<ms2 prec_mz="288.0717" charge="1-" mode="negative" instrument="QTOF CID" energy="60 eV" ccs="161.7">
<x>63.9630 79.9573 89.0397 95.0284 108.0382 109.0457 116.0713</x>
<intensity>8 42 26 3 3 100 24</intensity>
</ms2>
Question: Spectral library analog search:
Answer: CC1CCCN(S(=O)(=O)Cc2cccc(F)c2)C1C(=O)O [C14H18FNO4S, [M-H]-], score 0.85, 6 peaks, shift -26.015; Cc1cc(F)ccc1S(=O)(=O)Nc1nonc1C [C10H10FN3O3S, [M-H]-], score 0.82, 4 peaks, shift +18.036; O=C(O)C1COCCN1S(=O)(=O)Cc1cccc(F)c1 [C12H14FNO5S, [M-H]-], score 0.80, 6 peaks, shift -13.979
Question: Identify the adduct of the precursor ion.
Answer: [M-H]-
Question: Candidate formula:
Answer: C12H16FNO4S
Question: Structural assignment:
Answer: CCCN(CC(=O)O)S(=O)(=O)Cc1cccc(F)c1
